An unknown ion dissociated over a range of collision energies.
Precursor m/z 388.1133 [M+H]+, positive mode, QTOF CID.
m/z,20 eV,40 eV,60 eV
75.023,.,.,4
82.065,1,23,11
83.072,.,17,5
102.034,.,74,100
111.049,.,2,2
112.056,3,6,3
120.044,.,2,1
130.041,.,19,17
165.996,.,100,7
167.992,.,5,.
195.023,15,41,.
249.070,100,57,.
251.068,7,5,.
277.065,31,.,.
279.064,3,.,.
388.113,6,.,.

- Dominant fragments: 277.065 C13H13N2O3S+, 102.034 C7H4N+, 83.072 C5H9N+, 82.065 C5H8N+
- Formula: C19H18FN3O3S
- Proposed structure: c1cc(C#N)ccc1S(=O)(=O)N1CCC(C(=O)Nc2ccc(F)cc2)CC1
